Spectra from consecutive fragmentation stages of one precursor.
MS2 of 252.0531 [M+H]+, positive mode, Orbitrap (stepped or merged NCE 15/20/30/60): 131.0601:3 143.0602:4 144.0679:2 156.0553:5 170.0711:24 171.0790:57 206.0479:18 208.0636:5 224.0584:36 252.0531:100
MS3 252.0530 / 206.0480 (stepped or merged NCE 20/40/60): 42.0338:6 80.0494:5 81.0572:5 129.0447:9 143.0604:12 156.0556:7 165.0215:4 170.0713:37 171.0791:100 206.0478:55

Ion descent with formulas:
C11H11ClN3O2+, minus CH2O2 gives C10H9ClN3+
Formula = C11H10ClN3O2
Smiles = Clc1ccc(-n2nc(C)cc2C)nc1C(=O)O
